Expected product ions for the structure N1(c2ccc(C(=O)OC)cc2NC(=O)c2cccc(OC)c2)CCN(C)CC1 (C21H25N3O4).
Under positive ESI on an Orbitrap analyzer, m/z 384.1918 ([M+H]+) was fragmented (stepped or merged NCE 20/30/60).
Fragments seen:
384.1923   36%
245.1161   3%
135.0438   100%
125.0596   41%
107.0490   5%
95.0490   10%
92.0255   4%
79.0540   2%
77.0384   6%
